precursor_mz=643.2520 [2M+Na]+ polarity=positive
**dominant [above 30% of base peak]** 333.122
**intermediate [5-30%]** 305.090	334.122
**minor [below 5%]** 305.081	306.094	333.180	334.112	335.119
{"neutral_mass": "310.1317", "formula": "C18H18N2O3", "fragments": "305.090 C16H14N2NaO3+", "smiles": "O=C(Nc1ccc(C2CCC2)cc1)c1ccc2c(n1)OCCO2", "instrument": "Bruker timsTOF Pro 2", "collision_energy": "60 eV", "ccs": "261.0"}
